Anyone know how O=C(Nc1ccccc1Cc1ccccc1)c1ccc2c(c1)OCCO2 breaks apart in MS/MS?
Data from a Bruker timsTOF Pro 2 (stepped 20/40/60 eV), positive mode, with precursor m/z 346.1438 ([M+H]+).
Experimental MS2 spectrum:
{"mz_values": [65.0389,77.0388,79.0545,91.0545,107.0130,132.0446,135.0444,137.0593,149.0602,163.0395,268.0977,346.1444],
 "intensity_values": [3,3,2,100,16,11,15,2,3,83,3,59]}
